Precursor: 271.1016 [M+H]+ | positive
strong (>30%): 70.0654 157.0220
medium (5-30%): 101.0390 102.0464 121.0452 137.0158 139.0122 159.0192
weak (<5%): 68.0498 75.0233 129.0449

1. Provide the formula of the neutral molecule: C13H16ClFN2O
2. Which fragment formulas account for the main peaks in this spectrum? 157.0220 C8H7ClF+; 137.0158 C8H6Cl+; 121.0452 C8H6F+; 101.0390 C8H5+; 70.0654 C4H8N+
3. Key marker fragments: 70.0654 = pyrrolinium (proline/pyrrolidine immonium)
4. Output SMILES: CC(NC(=O)C1CCCN1)c1ccc(Cl)c(F)c1
5. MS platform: Bruker timsTOF Pro 2
6. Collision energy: 40 eV
7. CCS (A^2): 168.7
